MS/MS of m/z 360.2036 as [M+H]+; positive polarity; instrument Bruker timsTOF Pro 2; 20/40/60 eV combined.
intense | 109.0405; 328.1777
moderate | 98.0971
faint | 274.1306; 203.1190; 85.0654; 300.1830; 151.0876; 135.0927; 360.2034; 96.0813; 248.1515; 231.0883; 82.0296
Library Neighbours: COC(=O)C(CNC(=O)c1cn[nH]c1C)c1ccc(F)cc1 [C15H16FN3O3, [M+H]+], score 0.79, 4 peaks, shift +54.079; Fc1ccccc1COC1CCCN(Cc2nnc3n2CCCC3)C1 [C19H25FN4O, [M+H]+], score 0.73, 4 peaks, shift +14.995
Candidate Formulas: C12H31Cl2N7O (-1.1 ppm), C18H25N5O3 (+1.6 ppm), C16H27F2N5S (+2.2 ppm); 40 CHNOPSFCl formulas within 10 ppm
Formula: C18H25N5O3
Fragments: 328.1777 C17H22N5O2+, 109.0405 C5H5N2O+, 98.0971 C6H12N+
Neutral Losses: CH4O (methanol) to 328.1777
Name: 2-cyclopropyl-2-methoxy-1-{2-[5-(1-methyl-1H-pyrazol-4-yl)-1,2,4-oxadiazol-3-yl]azepan-1-yl}ethan-1-one
Smiles: COC(C(=O)N1CCCCCC1c1noc(-c2cnn(C)c2)n1)C1CC1
